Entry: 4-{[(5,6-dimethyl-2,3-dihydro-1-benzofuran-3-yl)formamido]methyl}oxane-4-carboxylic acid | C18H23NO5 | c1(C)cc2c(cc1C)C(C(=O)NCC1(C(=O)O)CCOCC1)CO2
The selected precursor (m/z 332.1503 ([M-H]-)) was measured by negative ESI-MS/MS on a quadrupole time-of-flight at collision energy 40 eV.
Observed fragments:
strong (>30%): 147.082 158.083
medium (5-30%): 129.055 190.088
CCS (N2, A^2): 181.9
